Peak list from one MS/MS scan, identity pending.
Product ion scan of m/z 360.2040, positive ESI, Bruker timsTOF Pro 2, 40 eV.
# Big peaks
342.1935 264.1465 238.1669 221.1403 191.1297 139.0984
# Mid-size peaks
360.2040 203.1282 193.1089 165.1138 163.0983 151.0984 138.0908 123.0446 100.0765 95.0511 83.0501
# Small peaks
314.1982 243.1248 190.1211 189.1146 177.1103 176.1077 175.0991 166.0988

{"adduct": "[M+H]+", "formula": "C18H25N5O3", "smiles": "Cc1ccoc1CC(=O)NC1CCOCC1Nc1cc(N(C)C)ncn1"}
